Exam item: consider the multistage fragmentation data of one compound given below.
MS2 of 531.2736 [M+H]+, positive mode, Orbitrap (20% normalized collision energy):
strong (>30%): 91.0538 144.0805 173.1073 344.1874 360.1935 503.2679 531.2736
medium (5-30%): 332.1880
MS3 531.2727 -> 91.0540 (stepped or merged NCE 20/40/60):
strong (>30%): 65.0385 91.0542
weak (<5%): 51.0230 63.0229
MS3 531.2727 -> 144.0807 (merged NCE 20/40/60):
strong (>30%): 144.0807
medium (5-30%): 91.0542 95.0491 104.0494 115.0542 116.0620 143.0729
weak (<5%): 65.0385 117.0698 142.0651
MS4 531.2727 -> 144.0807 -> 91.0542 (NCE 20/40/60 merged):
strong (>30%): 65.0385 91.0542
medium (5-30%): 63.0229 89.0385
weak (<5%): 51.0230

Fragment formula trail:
C30H31N10+ -(C23H24N10)-> C7H7+
Formula: C30H30N10
Smiles: c1c(CN(Cc2cn(Cc3ccccc3)nn2)Cc2cn(Cc3ccccc3)nn2)nnn1Cc1ccccc1
